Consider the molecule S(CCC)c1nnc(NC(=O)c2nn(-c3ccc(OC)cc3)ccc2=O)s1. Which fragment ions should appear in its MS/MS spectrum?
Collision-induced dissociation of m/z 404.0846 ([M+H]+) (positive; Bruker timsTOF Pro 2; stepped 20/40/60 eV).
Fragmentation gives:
> 30 %	404.086 [C17H18N5O3S2+]
5–30 %	130.053, 132.045, 142.053, 146.061, 147.069, 158.049, 174.056, 201.067 [C11H9N2O2+], 229.062 [C12H9N2O3+]
≤ 5 %	104.050, 116.050, 186.043, 362.038 [C14H12N5O3S2+]
Collision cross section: 200.0
